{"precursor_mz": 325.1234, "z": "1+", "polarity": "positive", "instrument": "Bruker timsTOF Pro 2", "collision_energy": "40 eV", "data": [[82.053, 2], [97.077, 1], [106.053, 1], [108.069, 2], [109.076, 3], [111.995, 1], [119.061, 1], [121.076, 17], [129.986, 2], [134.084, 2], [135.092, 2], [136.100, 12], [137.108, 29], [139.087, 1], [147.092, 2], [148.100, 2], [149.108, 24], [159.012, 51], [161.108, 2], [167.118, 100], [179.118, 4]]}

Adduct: [M+H]+
Candidate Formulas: C15H18ClFN4O (+2.5 ppm), C12H22ClFN4OS (-7.9 ppm), C10H21ClN6O2S (+8.0 ppm); 58 CHNOPSFCl formulas within 10 ppm
Formula: C15H18ClFN4O
Fragments: 167.118 C9H15N2O+, 159.012 C6H5ClFN2+, 137.108 C8H13N2+
Smiles: CCn1ccnc1C1OCCC1CNc1ncc(Cl)cc1F
